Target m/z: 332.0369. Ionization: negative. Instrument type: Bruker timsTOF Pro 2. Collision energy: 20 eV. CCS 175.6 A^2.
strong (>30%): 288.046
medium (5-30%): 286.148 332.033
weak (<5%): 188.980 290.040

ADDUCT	[M-H]-
CANDIDATE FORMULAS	C13H16ClNO5S (+1.2 ppm), C12H16NO6PS (+1.7 ppm), C7H8F5N7OS (+3.2 ppm), C11H13Cl2F4N3 (+5.7 ppm); 92 CHNOPSFCl formulas within 10 ppm
FORMULA	C13H16ClNO5S
PRECURSOR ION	C13H15ClNO5S-
RDBE	6
SMILES	Cc1cc(Cl)ccc1S(=O)(=O)N1CCOCC1CC(=O)O
NAME	2-[4-(4-chloro-2-methylbenzenesulfonyl)morpholin-3-yl]acetic acid
